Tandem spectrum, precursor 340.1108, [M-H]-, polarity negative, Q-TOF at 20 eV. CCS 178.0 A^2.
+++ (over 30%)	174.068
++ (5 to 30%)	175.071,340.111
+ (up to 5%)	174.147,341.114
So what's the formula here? C18H16FN3O3. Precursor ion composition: C18H15FN3O3-. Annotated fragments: 174.068 C9H8N3O-. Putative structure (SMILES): COc1ccc(F)cc1CC(=O)NCc1nc2ccccc2c(=O)[nH]1. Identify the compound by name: 2-(5-fluoro-2-methoxyphenyl)-N-[(4-oxo-3,4-dihydroquinazolin-2-yl)methyl]acetamide.
